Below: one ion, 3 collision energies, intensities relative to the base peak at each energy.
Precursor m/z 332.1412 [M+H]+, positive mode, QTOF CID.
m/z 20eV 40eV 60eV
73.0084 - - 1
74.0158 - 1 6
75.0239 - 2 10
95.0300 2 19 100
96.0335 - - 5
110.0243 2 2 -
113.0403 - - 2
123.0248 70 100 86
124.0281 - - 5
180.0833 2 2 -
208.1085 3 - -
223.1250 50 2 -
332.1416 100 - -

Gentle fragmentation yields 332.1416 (C17H19FN3O3+) as the main ion, while stronger fragmentation makes 95.0300 (C6H4F+) the main ion.
FRAGMENTS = 223.1250 C12H16FN2O+, 123.0248 C7H4FO+, 95.0300 C6H4F+
FORMULA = C17H18FN3O3
NAME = 1-[4-(4-fluorobenzoyl)-1,4-diazepan-1-yl]-2-(1,2-oxazol-3-yl)ethan-1-one
SMILES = O=C(Cc1ccon1)N1CCCN(C(=O)c2ccc(F)cc2)CC1
